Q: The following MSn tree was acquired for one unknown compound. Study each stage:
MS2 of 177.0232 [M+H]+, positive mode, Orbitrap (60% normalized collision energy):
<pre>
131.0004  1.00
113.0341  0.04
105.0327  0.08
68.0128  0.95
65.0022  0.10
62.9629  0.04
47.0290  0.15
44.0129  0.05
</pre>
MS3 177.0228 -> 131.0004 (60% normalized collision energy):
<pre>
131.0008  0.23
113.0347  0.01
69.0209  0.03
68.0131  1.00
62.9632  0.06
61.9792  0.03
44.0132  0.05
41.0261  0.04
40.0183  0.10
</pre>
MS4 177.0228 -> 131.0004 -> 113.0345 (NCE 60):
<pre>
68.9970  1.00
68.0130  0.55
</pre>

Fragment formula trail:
C6H7ClFN2O+ -(C2H3F)-> C4H4ClN2O+
1. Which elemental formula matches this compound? C6H6ClFN2O
2. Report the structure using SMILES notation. n1cc(OCCF)cc(Cl)n1
